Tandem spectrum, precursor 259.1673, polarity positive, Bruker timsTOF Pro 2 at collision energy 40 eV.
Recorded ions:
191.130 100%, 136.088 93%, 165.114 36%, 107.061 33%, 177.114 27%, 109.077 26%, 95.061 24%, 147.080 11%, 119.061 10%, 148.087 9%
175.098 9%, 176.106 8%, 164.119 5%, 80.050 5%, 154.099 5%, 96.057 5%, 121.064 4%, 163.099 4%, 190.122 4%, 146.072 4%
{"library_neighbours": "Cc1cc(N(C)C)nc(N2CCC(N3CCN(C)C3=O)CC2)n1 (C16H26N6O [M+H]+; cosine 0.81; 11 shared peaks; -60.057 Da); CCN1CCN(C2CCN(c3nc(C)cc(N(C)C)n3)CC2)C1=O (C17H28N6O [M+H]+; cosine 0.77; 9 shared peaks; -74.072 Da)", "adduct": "[M+H]+", "candidate_formulas": "C13H18N6 (+2.8 ppm), C7H20F2N6O2 (-6.0 ppm), C17H22O2 (-7.6 ppm); 8 CHNOPSFCl formulas within 10 ppm", "formula": "C13H18N6", "fragments": "191.130 C10H15N4+; 165.114 C8H13N4+; 136.088 C7H10N3+", "rdbe": "8", "smiles": "Cc1cc(N(C)C)nc(N2CC(n3cccn3)C2)n1"}
